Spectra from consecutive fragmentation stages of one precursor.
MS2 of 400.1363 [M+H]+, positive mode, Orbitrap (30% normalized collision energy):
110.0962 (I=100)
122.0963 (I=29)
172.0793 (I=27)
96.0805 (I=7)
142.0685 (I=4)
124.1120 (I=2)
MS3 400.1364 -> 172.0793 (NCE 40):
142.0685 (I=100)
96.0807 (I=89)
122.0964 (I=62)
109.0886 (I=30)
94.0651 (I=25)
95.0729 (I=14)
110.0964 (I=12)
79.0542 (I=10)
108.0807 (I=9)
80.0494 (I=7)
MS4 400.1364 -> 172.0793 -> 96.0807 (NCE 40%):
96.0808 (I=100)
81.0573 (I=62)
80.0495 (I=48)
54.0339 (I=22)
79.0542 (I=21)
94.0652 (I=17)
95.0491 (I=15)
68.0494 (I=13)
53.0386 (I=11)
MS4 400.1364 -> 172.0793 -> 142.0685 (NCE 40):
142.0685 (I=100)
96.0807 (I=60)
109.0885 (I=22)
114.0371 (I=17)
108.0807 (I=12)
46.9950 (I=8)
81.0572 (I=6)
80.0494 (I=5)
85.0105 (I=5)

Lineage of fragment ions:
C17H26N3O4S2+ -(C9H12N2O3S)-> C8H14NOS+ -(C2H4OS)-> C6H10N+
C17H26N3O4S2+ -(C9H12N2O3S)-> C8H14NOS+ -(CH2O)-> C7H12NS+
Formula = C17H25N3O4S2
Smiles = CCNS(=O)(=O)c1ccc(C(=O)N=S2(=O)CCCC3(CCCN3)C2)cc1
